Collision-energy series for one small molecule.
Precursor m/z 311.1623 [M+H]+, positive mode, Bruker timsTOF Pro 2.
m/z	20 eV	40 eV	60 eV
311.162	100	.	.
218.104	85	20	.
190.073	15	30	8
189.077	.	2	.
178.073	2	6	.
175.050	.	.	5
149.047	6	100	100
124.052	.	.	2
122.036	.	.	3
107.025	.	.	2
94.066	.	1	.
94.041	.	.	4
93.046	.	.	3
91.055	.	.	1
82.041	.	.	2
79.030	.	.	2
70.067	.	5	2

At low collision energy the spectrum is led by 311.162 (C16H19N6O+); at high energy, 149.047 (C6H5N4O+) takes over.
Note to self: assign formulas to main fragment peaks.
218.104 C10H12N5O+; 190.073 C8H8N5O+; 149.047 C6H5N4O+
Suggest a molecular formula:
C16H18N6O
Proposed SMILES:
Cn1ncc2c(=O)[nH]c(N3CCC(Nc4ccccc4)C3)nc21
